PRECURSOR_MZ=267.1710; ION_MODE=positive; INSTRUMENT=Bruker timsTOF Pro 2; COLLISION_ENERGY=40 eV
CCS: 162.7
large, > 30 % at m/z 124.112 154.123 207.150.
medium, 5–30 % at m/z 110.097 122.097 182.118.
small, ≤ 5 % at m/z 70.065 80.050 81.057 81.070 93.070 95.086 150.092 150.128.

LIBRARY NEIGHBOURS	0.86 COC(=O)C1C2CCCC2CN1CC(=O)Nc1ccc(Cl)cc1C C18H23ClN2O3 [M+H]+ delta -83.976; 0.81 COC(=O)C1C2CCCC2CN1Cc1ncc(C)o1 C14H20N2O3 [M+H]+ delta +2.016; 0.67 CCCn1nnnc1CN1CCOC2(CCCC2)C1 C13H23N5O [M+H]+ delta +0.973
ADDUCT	[M+H]+
FORMULA	C14H22N2O3
PRECURSOR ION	C14H23N2O3+
SMILES	COC(=O)C1C2CCCC2CN1CC(=O)NC1CC1
